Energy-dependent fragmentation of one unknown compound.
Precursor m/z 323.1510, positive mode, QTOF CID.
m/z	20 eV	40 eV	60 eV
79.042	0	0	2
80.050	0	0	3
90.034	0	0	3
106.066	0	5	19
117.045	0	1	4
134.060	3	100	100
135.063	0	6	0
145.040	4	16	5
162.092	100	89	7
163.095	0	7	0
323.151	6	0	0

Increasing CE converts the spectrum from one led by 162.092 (C10H12NO+) to one led by 134.060 (C8H8NO+).
Fragmented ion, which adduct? [M+H]+. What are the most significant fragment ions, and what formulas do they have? 162.092 C10H12NO+; 145.040 C8H5N2O+; 134.060 C8H8NO+; 106.066 C7H8N+. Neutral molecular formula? C18H18N4O2. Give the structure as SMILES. O=C(NC1CCCOC1c1ccncc1)c1cccc2cn[nH]c12. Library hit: N-[(2R,3S)-2-(pyridin-4-yl)oxan-3-yl]-1H-indazole-7-carboxamide.
